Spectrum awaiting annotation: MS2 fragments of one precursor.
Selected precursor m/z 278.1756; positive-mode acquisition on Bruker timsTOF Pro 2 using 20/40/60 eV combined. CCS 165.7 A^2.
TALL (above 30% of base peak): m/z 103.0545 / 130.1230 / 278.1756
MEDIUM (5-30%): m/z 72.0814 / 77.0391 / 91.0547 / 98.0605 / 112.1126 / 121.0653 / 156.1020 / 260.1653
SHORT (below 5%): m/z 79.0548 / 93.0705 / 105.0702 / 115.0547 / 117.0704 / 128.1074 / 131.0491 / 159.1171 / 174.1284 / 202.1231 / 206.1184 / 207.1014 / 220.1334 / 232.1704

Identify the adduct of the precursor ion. [M+H]+. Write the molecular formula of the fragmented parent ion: C16H24NO3+. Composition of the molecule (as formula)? C16H23NO3. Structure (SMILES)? CC1COC(C)(C)CN1C(=O)C(O)Cc1ccccc1. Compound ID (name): (2S)-2-hydroxy-3-phenyl-1-[(5S)-2,2,5-trimethylmorpholin-4-yl]propan-1-one.
